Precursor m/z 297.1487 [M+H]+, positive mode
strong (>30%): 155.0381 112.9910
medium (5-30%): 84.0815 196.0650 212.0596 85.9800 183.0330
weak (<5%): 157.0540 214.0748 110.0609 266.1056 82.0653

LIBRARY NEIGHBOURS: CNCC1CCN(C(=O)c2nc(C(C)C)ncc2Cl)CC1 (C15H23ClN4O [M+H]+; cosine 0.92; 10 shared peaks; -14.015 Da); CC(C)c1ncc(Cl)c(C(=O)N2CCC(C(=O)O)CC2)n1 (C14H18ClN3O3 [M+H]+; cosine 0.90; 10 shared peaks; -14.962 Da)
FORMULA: C14H21ClN4O
SMILES: CNC1CCN(C(=O)c2nc(C(C)C)ncc2Cl)CC1
INSTRUMENT: Bruker timsTOF Pro 2
COLLISION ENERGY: 40 eV
CCS: 166.7
